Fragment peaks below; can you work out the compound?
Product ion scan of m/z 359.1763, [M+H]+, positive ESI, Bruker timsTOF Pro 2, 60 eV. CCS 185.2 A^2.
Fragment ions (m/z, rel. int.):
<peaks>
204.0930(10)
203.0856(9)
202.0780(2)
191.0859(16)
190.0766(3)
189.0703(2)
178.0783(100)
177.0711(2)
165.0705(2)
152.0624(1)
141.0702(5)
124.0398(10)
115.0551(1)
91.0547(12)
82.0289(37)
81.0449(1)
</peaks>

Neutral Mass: 358.1681
Precursor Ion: C23H23N2O2+
Diagnostic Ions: 91.0547 = benzyl/tropylium
Formula: C23H22N2O2
Smiles: Cc1noc(C)c1C(=O)NCC1CC2c3ccccc3C1c1ccccc12
